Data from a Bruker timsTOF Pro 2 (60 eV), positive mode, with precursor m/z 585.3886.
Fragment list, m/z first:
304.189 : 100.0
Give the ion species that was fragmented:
[2M+Na]+
Formula:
C16H27NO3
